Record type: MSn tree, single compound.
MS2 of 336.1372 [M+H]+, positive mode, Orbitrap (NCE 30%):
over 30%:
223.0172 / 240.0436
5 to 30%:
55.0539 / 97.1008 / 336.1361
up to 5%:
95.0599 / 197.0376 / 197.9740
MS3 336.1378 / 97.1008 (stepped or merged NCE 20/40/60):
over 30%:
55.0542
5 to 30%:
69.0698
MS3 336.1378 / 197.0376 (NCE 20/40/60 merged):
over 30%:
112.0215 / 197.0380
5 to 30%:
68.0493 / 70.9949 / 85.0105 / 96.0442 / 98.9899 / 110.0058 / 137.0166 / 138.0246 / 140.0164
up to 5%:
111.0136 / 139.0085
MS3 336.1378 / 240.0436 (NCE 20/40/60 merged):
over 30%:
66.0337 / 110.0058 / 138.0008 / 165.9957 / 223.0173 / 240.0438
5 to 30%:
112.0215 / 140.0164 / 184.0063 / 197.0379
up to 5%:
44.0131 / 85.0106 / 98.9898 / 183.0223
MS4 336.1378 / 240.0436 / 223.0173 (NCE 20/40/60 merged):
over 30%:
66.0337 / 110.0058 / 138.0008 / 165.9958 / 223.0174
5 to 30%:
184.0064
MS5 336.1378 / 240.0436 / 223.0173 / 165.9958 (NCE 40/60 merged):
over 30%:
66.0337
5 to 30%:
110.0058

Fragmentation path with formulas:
C16H22N3O3S+, minus C9H9N3O3S gives C7H13+
C16H22N3O3S+, minus C8H13NO gives C8H9N2O2S+
C16H22N3O3S+, minus C7H12 gives C9H10N3O3S+, minus H3N gives C9H7N2O3S+, minus C2H3NO gives C7H4NO2S+
Formula: C16H21N3O3S
Smiles: Cn1c(=O)c2cc(C(=O)NC3CCCCCC3)sc2n(C)c1=O
